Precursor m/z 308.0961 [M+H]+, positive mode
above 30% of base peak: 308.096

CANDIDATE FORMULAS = C16H13N5S (-1.1 ppm), C11H16F2N3O3P (-3.0 ppm), C15H17NO4S (+3.2 ppm), C18H14ClN3 (+3.9 ppm); 22 CHNOPSFCl formulas within 5 ppm
FORMULA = C16H13N5S
INSTRUMENT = Orbitrap ID-X
COLLISION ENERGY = 20% (normalized)
